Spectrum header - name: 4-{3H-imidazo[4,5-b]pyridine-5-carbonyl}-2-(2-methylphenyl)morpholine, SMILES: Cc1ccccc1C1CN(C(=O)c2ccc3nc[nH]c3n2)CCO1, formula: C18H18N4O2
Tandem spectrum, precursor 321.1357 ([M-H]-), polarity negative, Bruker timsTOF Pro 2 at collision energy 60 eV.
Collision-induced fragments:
peak_mz  relative abundance  annotation
89.0146  5
91.0302  4
116.0255  25  C6H2N3-
117.0332  45  C8H5O-
118.0411  100  C6H4N3-
131.0488  7  C9H7O-
143.0361  3  C7H3N4-
CCS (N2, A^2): 177.4
